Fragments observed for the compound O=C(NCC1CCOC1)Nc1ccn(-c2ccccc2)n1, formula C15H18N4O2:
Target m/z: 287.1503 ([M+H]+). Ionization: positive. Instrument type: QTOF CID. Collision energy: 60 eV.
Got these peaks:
S (30-100%) at m/z 77.039; 91.055; 102.035; 104.050; 106.066; 116.050; 117.057; 118.066; 119.062; 131.061; 143.061; 186.067.
M (5-30%) at m/z 89.039; 132.069; 158.072; 160.087.
CCS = 168.5
